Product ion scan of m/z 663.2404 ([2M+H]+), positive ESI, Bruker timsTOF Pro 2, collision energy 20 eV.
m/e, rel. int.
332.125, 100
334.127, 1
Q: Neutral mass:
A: 331.1168
Q: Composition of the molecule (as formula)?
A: C16H17N3O5
